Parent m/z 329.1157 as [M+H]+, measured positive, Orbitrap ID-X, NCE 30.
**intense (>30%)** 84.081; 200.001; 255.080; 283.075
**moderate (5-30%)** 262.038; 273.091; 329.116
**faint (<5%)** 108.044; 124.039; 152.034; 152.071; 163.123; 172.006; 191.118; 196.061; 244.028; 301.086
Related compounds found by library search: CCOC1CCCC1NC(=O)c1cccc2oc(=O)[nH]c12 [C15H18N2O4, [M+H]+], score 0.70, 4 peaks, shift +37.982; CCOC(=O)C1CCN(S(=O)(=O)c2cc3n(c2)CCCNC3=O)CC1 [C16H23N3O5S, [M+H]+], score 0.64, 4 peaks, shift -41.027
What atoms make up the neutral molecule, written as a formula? C14H20N2O5S
Telltale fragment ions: 84.081 = tetrahydropyridinium (piperidine type)
Compound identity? ETHYL 2-[2-OXO-5-(PIPERIDINE-1-SULFONYL)-1,2-DIHYDROPYRIDIN-1-YL]ACETATE
What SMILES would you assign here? CCOC(=O)Cn1cc(S(=O)(=O)N2CCCCC2)ccc1=O
